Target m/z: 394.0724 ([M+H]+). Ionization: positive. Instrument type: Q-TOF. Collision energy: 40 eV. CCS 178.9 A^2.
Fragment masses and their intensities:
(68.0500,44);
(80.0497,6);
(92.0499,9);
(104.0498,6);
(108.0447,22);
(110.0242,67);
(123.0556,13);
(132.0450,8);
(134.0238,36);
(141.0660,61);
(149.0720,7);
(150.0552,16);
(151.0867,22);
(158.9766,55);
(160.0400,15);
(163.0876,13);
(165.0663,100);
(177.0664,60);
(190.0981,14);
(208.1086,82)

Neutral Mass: 393.0647
Formula: C18H17Cl2N3O3
Groups: amide, benzene ring, pyrrolidine, aryl chloride
Smiles: CNC(=O)c1ncoc1C1C2CC1N(C(=O)Cc1ccc(Cl)cc1Cl)C2
